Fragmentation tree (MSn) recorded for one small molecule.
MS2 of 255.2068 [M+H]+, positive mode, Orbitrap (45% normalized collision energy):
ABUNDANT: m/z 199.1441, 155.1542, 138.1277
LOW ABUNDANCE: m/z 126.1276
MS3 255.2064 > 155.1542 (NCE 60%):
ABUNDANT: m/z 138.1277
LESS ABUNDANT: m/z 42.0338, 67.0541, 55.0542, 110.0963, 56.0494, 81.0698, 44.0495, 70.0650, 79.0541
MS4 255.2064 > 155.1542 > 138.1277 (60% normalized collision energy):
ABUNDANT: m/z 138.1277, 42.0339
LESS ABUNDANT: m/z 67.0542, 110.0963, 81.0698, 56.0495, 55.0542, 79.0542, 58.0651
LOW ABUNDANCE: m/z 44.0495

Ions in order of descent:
C14H27N2O2+ -(C5H8O2)-> C9H19N2+ -(H3N)-> C9H16N+
Formula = C14H26N2O2
Smiles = CC(C)(C)OC(=O)N1CCC2(CCNCC2)CC1
